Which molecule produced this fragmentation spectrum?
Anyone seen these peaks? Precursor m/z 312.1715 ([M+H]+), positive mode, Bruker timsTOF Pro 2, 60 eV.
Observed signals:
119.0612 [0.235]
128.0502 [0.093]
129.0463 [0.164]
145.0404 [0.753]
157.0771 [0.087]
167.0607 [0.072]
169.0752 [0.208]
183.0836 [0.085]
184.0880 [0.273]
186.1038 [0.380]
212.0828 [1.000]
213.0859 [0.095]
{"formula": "C18H21N3O2", "smiles": "COC1(CC(=O)Nc2ccc(-c3nccc(C)n3)cc2)CCC1"}
